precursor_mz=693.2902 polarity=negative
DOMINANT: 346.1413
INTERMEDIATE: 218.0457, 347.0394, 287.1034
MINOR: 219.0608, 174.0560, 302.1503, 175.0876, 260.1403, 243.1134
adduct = [2M-H]-
formula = C17H21N3O5
fragments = 346.1413 C17H20N3O5-; 287.1034 C15H15N2O4-; 218.0457 C11H8NO4-
groups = carboxylic acid, amide, lactam, benzene ring
smiles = CC(=O)NC(C)(C)C(=O)NC1CCc2cc(C(=O)O)ccc2NC1=O
instrument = Bruker timsTOF Pro 2
collision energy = stepped 20/40/60 eV
ccs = 249.2
